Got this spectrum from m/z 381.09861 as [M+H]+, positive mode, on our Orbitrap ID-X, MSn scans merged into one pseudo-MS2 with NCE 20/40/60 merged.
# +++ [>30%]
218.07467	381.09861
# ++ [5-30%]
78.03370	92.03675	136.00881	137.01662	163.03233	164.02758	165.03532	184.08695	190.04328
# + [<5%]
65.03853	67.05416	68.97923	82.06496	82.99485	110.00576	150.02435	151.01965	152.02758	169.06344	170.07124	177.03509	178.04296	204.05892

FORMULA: C17H15F3N4OS
SMILES: c1cc2sc(N3CCC(COc4cccc(C(F)(F)F)n4)C3)nc2cn1
